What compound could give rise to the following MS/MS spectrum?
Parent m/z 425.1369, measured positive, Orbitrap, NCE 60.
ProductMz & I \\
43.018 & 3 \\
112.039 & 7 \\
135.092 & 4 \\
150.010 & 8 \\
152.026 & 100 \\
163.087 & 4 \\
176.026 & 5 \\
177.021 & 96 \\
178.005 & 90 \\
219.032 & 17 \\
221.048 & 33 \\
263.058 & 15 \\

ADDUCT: [M+H]+
FORMULA: C22H21ClN4O3
SMILES: Cc1nn(CCNC(=O)c2c(-c3ccccc3Cl)noc2C)c(C)c1-c1ccco1
